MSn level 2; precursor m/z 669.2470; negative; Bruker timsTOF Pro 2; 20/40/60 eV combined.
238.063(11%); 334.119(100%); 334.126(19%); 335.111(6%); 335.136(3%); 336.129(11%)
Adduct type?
[2M-H]-
Molecular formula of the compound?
C19H17N3O3
Which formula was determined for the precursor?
C38H33N6O6-
Putative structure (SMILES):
CCc1ccc(C(=O)Nc2ccc(C(=O)Nc3cccnc3)cc2)o1
